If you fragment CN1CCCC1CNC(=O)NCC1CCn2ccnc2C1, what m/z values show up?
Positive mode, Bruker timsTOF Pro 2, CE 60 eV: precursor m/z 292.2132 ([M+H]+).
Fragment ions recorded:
above 30% of base peak:
121.0765 [C7H9N2+], 178.0983 [C9H12N3O+], 122.0839 [C7H10N2+]
5-30%:
135.0920 [C8H11N2+], 98.0969 [C6H12N+], 81.0448 [C4H5N2+], 82.0528 [C4H6N2+], 120.0690 [C7H8N2+]
Collision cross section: 162.1
